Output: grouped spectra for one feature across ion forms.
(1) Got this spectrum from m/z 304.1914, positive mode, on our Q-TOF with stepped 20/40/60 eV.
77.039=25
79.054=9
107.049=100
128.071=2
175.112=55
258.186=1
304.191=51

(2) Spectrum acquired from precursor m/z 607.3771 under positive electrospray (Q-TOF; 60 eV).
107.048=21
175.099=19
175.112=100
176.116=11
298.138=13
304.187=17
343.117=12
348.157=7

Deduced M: 303.1841 from 304.1914 as [M+H]+; 303.1849 from 607.3771 as [2M+H]+.
Formula	C18H25NO3
Fragments	from the [M+H]+ precursor, 175.112 C12H15O+; 107.049 C7H7O+; 79.054 C6H7+; 77.039 C6H5+
Smiles	O=C(O)C1CCCCN1Cc1cccc(OC2CCCC2)c1
